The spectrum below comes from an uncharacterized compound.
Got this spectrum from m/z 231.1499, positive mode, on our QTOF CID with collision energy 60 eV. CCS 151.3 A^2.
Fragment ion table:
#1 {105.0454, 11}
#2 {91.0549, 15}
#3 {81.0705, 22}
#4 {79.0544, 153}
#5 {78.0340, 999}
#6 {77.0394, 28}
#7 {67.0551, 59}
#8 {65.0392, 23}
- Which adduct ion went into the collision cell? [M+H-H2O]+
- MolecularFormula: C14H20N2O2
- Enter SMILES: O=C(NCC1(O)CCCCCC1)c1ccccn1
- Name: N-[(1-hydroxycycloheptyl)methyl]pyridine-2-carboxamide
